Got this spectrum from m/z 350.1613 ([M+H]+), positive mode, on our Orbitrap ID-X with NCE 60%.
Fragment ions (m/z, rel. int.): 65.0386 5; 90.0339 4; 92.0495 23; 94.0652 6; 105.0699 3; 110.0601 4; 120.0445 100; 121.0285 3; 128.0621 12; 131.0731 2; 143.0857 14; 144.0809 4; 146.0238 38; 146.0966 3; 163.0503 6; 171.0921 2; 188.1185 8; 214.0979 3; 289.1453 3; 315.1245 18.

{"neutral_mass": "349.1539", "precursor_ion": "C19H20N5O2+", "fragments": "146.0238 C8H4NO2+; 120.0445 C7H6NO+; 92.0495 C6H6N+", "formula": "C19H19N5O2", "rdbe": "13", "groups": "amide; urea; benzene ring; pyrazole", "smiles": "Cc1cc(C)cc(-c2cc(NC(=O)c3ccc(NC(N)=O)cc3)n[nH]2)c1", "name": "4-(carbamoylamino)-N-[3-(3,5-dimethylphenyl)-1H-pyrazol-5-yl]benzamide"}
